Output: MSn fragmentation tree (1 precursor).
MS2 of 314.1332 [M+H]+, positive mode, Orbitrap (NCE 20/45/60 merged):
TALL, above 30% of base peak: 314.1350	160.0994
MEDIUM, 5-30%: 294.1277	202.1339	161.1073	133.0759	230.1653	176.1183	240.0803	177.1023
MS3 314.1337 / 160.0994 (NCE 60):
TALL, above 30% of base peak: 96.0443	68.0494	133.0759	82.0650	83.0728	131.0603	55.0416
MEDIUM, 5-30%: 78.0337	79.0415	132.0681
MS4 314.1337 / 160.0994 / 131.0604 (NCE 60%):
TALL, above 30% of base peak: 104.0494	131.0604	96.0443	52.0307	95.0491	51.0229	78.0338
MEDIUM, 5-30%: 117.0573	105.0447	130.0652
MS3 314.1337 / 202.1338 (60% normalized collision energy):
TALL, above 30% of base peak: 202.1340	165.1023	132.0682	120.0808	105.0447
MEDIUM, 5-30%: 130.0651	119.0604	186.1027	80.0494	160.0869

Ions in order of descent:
C14H21FN3O2S+, minus C4H9FNO2S gives C10H12N2+, minus C2H5 gives C8H7N2+
Question: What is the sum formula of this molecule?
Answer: C14H20FN3O2S
Question: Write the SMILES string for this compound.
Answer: O=S(=O)(c1ccnc(N2CCCC(F)C2)c1)N1CCCC1
